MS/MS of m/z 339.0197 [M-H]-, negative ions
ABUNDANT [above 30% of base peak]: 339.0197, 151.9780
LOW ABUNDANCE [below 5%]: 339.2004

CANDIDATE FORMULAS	C10H11F3N4O2S2 (-1.7 ppm), C8H14F2O10S (-1.8 ppm), C8H5F5N8S (-2.4 ppm), C11H16O8S2 (-4.9 ppm); 65 CHNOPSFCl formulas within 5 ppm
FORMULA	C10H11F3N4O2S2
SMILES	Cc1cnn(C)c1S(=O)(=O)NCc1nc(C(F)(F)F)cs1
INSTRUMENT	Orbitrap ID-X
COLLISION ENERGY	20% (normalized)
